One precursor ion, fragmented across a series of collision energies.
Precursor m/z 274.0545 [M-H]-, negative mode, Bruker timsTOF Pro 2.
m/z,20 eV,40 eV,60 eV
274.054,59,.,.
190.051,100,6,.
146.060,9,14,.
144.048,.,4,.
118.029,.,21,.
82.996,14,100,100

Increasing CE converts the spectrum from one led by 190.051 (C10H8NO3-) to one led by 82.996 (C4H3S-).
Question: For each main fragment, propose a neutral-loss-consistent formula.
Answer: 190.051 C10H8NO3-, 146.060 C9H8NO-, 118.029 C7H4NO-, 82.996 C4H3S-
Question: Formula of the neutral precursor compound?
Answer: C14H13NO3S
Question: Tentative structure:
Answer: O=C(O)CCc1ccc(NC(=O)c2cccs2)cc1
